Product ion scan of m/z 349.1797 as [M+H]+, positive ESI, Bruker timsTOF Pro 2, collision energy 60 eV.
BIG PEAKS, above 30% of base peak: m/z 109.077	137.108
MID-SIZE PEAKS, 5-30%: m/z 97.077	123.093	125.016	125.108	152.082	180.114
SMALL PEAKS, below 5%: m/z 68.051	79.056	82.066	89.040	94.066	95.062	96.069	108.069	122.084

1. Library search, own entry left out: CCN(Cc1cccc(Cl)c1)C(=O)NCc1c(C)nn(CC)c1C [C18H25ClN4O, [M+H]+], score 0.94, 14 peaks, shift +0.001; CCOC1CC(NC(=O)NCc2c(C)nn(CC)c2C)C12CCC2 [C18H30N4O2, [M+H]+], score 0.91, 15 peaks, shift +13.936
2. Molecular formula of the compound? C18H25ClN4O
3. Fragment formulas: 180.114 C9H14N3O+, 137.108 C8H13N2+, 109.077 C6H9N2+
4. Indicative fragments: 125.016 = chlorobenzyl
5. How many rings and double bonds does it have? 8
6. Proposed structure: CCN(Cc1ccccc1Cl)C(=O)NCc1c(C)nn(CC)c1C
7. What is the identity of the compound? 1-[(2-chlorophenyl)methyl]-1-ethyl-3-[(1-ethyl-3,5-dimethyl-1H-pyrazol-4-yl)methyl]urea
